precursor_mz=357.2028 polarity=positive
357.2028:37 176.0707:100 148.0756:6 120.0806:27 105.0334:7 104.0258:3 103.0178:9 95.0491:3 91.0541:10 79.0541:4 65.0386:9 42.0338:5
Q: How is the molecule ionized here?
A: [M+H]+
Q: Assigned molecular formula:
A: C18H24N6O2
Q: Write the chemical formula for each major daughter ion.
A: 176.0707 C10H10NO2+, 148.0756 C9H10NO+, 120.0806 C8H10N+, 105.0334 C7H5O+, 103.0178 C7H3O+, 91.0541 C7H7+, 65.0386 C5H5+, 42.0338 C2H4N+
Q: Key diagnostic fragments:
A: 105.0334 = benzoyl
Q: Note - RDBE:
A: 10
Q: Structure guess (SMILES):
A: CN(C)C(=O)c1ccc(C(=O)N2CCC(c3nc(N)n(C)n3)CC2)cc1
Q: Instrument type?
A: Orbitrap ID-X, MSn scans merged into one pseudo-MS2
Q: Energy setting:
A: NCE 20/30/40/45/60 merged
